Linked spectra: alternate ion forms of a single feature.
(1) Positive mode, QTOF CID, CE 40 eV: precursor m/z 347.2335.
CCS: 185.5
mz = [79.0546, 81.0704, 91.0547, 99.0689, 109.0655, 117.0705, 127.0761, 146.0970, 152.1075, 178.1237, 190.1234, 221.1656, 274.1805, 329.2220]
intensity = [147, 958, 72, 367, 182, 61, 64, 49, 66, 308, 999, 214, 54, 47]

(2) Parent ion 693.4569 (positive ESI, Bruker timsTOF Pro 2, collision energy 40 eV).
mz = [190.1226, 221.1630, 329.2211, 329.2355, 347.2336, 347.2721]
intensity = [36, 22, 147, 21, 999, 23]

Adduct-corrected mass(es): 346.2262 from 347.2335 as [M+H]+; 346.2248 from 693.4569 as [2M+H]+.
formula	C20H30N2O3
fragments	from the [2M+H]+ precursor, 347.2336 C20H31N2O3+, 329.2211 C20H29N2O2+, 190.1226 C12H16NO+
smiles	CN(CC1OCCN(C)C1c1ccccc1)C(=O)C1CCC(O)CC1
name	4-hydroxy-N-methyl-N-{[(2S,3S)-4-methyl-3-phenylmorpholin-2-yl]methyl}cyclohexane-1-carboxamide
